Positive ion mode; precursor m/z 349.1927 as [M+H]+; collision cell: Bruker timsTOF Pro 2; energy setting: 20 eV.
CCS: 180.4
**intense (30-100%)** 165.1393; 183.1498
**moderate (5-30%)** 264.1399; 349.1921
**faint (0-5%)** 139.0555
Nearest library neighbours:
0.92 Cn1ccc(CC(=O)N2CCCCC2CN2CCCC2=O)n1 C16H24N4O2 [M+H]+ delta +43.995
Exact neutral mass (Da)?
348.1849
Give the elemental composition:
C19H25FN2O3
Major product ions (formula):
264.1399 C15H19FNO2+, 183.1498 C10H19N2O+, 139.0555 C8H8FO+
Q: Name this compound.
1-({1-[2-(5-fluoro-2-methoxyphenyl)acetyl]piperidin-2-yl}methyl)pyrrolidin-2-one
Elucidated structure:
COc1ccc(F)cc1CC(=O)N1CCCCC1CN1CCCC1=O
